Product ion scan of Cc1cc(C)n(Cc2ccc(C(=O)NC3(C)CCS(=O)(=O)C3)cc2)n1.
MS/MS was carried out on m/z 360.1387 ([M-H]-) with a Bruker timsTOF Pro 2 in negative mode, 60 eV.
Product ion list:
Abundant (above 30% of base peak): 63.963, 78.986, 95.061
